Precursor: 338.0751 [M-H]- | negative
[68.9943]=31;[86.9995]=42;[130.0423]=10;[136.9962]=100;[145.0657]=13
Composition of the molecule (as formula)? C15H12F3N3O3
Key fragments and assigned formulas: 145.0657 C10H9O-, 136.9962 C3F3N2O-, 68.9943 CF3-
Fragment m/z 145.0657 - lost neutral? C5H2F3N3O2
Proposed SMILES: CCc1ccc2occ(C(=O)NCc3noc(C(F)(F)F)n3)c2c1
Instrument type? Bruker timsTOF Pro 2
Which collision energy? 60 eV
CCS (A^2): 188.8
